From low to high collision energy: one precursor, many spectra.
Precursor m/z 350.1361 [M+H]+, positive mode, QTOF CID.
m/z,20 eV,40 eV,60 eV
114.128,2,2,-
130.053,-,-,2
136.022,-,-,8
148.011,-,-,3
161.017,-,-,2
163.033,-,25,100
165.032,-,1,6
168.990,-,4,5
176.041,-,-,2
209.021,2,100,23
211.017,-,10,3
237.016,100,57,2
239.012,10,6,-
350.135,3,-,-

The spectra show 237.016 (C10H9N2OS2+) as the strongest signal at low energy, with 163.033 (C8H7N2S+) taking its place at high energy.
fragments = 237.016 C10H9N2OS2+, 209.021 C9H9N2S2+, 163.033 C8H7N2S+
formula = C17H23N3OS2
smiles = Cc1sc2ncnc(SCC(=O)N(C)C3CCCCC3)c2c1C
